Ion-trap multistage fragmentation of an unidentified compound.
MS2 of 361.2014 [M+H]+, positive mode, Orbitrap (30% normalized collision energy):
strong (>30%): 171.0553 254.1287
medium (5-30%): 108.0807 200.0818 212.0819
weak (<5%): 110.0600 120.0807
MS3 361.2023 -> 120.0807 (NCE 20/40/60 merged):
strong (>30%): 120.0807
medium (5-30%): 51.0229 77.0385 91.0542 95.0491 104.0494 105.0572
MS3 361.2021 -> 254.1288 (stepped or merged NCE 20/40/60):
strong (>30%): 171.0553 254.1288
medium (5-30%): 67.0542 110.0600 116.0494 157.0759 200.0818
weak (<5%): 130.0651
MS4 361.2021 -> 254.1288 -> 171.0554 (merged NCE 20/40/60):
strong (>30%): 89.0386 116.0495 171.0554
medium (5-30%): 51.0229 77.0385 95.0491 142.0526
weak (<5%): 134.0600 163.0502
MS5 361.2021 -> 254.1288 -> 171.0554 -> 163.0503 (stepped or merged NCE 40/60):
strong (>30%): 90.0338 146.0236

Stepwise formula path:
C22H25N4O+ -(C14H15N3O)-> C8H10N+
C22H25N4O+ -(C7H9N)-> C15H16N3O+ -(C5H9N)-> C10H7N2O+
FORMULA	C22H24N4O
SMILES	CN(c1ccccc1)C1CCN(C(=O)c2ccnn2-c2ccccc2)CC1
NAME	N-methyl-N-phenyl-1-(1-phenyl-1H-pyrazole-5-carbonyl)piperidin-4-amine
